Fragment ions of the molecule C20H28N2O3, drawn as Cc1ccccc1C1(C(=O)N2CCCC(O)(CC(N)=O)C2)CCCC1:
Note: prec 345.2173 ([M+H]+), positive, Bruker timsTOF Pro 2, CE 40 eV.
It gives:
67.0545 5
82.0652 5
96.0809 14
105.0701 100
117.0708 2
124.0757 3
141.1025 9
159.1173 76
